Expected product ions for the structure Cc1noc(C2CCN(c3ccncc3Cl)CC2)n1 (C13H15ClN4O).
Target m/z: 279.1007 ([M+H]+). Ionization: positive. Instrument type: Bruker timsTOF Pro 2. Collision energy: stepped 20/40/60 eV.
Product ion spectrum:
ProductMz: 83.0242 113.0033 114.0109 127.0190 141.0222 195.0688 223.0650 279.1015
INTENSITY: 104 76 141 76 281 147 99 999
label: [C3H3N2O+] - [C5H5ClN+] - [C6H6ClN2+] [C10H12ClN2+] - [C13H16ClN4O+]
